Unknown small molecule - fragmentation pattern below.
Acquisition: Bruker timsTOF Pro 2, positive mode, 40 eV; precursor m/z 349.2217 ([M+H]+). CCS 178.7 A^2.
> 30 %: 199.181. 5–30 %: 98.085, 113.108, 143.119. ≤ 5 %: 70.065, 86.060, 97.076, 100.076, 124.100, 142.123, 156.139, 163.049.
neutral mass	348.2137
precursor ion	C16H28F3N4O+
fragments	199.181 C11H23N2O+, 163.049 C6H6F3N2+, 143.119 C7H15N2O+, 113.108 C6H13N2+, 98.085 C5H10N2+
formula	C16H27F3N4O
rdbe	4
groups	alcohol; tertiary amine; piperazine; imidazole; trifluoromethyl
smiles	CC(C)(C)C(O)CN1CCN(Cc2nccn2CC(F)(F)F)CC1
